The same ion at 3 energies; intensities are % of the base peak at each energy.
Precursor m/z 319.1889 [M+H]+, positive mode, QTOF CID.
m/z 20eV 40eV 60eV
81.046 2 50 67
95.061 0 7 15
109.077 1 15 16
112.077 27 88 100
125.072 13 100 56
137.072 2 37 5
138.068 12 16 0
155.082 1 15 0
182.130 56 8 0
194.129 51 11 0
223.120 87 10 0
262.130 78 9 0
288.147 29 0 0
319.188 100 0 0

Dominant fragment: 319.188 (C15H23N6O2+) at low energy, 112.077 (C6H10NO+) at high energy.
Question: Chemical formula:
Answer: C15H22N6O2
Question: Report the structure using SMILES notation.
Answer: N(CC1OCCN(C)C1c1ccnn1C)C(=O)Cn1cccn1
